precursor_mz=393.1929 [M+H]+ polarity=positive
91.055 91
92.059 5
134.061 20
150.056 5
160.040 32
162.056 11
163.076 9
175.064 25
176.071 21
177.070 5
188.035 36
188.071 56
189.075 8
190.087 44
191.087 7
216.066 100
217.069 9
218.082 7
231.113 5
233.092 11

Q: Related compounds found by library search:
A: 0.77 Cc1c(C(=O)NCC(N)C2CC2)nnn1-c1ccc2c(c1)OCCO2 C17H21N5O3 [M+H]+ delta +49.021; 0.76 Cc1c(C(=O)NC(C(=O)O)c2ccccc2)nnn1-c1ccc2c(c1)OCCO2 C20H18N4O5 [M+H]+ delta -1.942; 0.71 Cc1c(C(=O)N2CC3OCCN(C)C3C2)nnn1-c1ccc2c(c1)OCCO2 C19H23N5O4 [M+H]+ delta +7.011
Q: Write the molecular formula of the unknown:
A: C22H24N4O3
Q: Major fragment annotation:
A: 91.055 C7H7+
Q: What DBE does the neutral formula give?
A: 13
Q: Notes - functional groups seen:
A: amide; benzene ring
Q: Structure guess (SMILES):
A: CCC(Cc1ccccc1)NC(=O)c1nnn(-c2ccc3c(c2)OCCO3)c1C
Q: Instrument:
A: Bruker timsTOF Pro 2
Q: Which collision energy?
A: 40 eV
Q: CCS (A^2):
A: 199.1
